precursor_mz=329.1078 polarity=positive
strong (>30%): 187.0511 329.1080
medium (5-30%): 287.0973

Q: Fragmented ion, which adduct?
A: [M+H]+
Q: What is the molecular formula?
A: C16H16N4O2S
Q: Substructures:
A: amide, benzene ring, thiazole
Q: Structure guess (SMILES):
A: CCCc1cnc(NC(=O)c2ccccc2-c2nnc(C)o2)s1
Q: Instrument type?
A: Bruker timsTOF Pro 2
Q: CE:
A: 20 eV
Q: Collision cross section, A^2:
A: 175.5
